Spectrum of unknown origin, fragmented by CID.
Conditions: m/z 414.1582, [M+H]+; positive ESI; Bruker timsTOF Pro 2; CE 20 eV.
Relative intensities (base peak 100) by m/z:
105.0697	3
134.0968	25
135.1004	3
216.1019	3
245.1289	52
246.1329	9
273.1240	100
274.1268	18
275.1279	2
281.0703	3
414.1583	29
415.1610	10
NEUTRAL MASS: 413.1506
PRECURSOR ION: C22H25ClN3O3+
FRAGMENTS: 273.1240 C15H17N2O3+; 245.1289 C14H17N2O2+; 134.0968 C9H12N+
FORMULA: C22H24ClN3O3
RDBE: 12
GROUPS: amide; lactam; benzene ring; aryl chloride
SMILES: Cc1c(Cl)cccc1NC(=O)CNC(=O)C1CC(=O)N(CCc2ccccc2)C1
